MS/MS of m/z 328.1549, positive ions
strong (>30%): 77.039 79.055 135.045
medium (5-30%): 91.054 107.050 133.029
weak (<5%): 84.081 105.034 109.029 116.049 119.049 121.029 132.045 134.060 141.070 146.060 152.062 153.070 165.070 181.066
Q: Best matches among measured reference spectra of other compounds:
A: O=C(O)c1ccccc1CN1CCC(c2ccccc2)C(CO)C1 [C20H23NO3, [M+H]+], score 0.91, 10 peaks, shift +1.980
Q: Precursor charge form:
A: [M+H]+
Q: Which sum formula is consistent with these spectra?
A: C19H21NO4
Q: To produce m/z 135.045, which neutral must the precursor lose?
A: C11H15NO2
Q: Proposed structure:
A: CCN(Cc1ccccc1C(=O)O)CC1COc2ccccc2O1
Q: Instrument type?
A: Bruker timsTOF Pro 2
Q: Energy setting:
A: 60 eV
Q: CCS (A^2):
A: 165.1
